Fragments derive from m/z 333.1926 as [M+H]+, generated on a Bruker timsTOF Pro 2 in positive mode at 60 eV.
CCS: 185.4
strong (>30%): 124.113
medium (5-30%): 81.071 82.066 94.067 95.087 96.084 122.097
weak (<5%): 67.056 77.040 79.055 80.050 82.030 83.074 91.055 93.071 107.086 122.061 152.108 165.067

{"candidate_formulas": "C17H24N4O3 (+1.5 ppm), C17H32O2S2 (+2.9 ppm), C17H27ClF2N2 (+6.7 ppm); 25 CHNOPSFCl formulas within 10 ppm", "formula": "C17H24N4O3", "precursor_ion": "C17H25N4O3+", "smiles": "O=C(NCc1cn(C2CC2)c(=O)[nH]c1=O)C12CCCCC1NCC2"}
